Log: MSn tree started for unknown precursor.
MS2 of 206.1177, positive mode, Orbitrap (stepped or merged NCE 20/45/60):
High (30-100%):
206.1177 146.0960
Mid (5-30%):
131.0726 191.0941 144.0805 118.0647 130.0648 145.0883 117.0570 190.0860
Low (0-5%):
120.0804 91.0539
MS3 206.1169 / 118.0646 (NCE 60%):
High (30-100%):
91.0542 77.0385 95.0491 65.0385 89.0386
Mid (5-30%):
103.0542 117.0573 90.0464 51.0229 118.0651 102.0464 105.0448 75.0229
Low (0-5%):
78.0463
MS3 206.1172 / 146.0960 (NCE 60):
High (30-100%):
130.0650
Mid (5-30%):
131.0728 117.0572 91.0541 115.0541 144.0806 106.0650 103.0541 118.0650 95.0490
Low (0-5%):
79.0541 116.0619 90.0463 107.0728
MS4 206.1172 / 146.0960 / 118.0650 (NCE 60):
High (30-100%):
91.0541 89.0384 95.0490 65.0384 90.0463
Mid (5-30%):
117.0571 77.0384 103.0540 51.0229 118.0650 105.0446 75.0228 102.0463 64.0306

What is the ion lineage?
C12H16NO2+, minus C4H8O2 gives C8H8N+
C12H16NO2+, minus C2H4O2 gives C10H12N+, minus C2H4 gives C8H8N+
Adduct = [M+H]+
Formula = C12H15NO2
Smiles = C(=O)(O)C1(c2ccc(N(C)C)cc2)CC1
